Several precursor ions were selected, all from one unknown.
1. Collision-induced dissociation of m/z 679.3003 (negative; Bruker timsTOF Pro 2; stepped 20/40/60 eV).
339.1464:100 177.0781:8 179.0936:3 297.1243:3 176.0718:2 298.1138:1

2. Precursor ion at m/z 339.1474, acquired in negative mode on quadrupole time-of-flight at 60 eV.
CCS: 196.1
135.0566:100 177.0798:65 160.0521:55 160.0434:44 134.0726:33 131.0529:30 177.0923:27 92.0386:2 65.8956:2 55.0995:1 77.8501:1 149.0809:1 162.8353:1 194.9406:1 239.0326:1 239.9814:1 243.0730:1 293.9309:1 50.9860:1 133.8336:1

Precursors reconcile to 340.1538 from 679.3003 as [2M-H]-, 340.1547 from 339.1474 as [M-H]-.
Question: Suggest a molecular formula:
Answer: C18H20N4O3
Question: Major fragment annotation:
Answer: from the [M-H]- precursor, 177.0798 C8H9N4O-, 160.0434 C9H6NO2-, 131.0529 C9H7O-
Question: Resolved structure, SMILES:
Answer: C=CCOc1ccccc1C(=O)N1CCC(c2cc(O)nc(N)n2)C1
